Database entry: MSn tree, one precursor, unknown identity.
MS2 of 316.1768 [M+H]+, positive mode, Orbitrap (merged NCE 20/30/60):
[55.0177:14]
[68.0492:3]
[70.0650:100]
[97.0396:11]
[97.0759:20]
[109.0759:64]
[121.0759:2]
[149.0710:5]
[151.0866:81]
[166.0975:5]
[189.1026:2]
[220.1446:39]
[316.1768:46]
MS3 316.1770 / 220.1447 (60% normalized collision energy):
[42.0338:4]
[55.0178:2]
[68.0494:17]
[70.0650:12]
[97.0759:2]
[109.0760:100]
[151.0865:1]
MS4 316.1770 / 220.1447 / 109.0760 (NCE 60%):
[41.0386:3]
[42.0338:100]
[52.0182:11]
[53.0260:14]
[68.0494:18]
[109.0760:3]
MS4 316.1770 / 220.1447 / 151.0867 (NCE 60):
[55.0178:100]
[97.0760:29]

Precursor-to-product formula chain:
C16H22N5O2+, minus C4H4N2O gives C12H18N3O+, minus C6H9NO gives C6H9N2+
C16H22N5O2+, minus C4H4N2O gives C12H18N3O+, minus C4H7N gives C8H11N2O+
{"formula": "C16H21N5O2", "smiles": "Cc1n[nH]c(C)c1CCC(=O)N1CCC(Oc2cccnn2)C1"}
